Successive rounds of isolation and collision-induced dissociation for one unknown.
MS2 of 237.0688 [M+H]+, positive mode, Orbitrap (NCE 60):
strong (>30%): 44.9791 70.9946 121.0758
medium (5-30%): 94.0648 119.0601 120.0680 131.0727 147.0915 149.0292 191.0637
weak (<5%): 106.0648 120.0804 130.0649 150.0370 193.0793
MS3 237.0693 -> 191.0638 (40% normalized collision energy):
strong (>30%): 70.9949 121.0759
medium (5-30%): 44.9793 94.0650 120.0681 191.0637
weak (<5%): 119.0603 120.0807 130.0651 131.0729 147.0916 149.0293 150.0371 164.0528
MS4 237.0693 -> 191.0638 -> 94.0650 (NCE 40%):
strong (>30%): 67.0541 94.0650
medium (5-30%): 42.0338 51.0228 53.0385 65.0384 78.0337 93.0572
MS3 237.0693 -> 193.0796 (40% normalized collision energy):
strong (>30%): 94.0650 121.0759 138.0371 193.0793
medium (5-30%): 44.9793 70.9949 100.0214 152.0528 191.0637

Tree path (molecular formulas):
C11H13N2O2S+ -(CH2O2)-> C10H11N2S+ -(C4H3NS)-> C6H8N+
C11H13N2O2S+ -(CO2)-> C10H13N2S+
1. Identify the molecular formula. C11H12N2O2S
2. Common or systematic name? 2-[2-(2,5-dimethyl-1H-pyrrol-1-yl)-1,3-thiazol-4-yl]acetic acid
3. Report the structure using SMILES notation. Cc1ccc(C)n1-c1nc(CC(=O)O)cs1
